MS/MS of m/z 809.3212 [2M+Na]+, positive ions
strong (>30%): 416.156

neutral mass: 393.1664
formula: C20H22F3N3O2
precursor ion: C40H44F6N6NaO4+
instrument: Bruker timsTOF Pro 2
collision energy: 60 eV
ccs: 253.2
